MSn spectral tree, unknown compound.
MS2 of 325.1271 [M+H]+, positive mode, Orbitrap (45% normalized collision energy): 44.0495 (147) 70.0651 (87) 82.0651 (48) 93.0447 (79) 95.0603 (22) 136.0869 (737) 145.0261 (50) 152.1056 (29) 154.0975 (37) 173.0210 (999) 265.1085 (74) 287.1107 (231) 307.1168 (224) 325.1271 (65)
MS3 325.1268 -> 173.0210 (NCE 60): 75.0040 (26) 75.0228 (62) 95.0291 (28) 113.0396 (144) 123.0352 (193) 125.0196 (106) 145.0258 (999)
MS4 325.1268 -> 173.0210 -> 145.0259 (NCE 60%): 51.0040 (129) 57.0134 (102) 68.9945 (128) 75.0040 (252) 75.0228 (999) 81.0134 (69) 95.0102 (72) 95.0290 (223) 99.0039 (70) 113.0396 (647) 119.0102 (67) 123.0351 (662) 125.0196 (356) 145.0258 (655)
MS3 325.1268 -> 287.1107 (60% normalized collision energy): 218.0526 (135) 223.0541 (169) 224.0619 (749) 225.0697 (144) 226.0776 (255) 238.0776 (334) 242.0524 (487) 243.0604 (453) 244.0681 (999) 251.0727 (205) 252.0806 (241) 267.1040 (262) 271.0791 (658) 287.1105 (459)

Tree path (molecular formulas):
C15H16F3N4O+ -(C7H12N4)-> C8H4F3O+ -(CO)-> C7H4F3+
C15H16F3N4O+ -(FH3O)-> C15H13F2N4+
FORMULA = C15H15F3N4O
SMILES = CN(C)c1ccnc(CNC(=O)c2ccccc2C(F)(F)F)n1
